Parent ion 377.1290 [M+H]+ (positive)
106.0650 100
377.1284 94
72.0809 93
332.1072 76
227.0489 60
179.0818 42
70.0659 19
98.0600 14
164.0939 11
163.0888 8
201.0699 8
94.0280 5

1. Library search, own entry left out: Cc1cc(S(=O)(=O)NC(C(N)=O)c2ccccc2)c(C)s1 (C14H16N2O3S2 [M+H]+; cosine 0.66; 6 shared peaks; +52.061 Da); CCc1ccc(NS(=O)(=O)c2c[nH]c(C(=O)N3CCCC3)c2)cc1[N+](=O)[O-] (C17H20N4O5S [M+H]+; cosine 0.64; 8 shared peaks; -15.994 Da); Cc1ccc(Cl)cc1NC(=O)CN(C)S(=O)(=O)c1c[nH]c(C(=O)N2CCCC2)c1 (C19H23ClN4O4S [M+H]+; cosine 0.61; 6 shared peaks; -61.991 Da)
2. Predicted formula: C17H20N4O4S
3. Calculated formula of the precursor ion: C17H21N4O4S+
4. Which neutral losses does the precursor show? CH3NO (formamide (or NH3 + CO)) to 332.1072
5. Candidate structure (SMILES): NC(=O)Cc1ccc(NS(=O)(=O)c2c[nH]c(C(=O)N3CCCC3)c2)cc1
6. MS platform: Bruker timsTOF Pro 2
7. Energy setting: stepped 20/40/60 eV
8. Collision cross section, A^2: 184.7
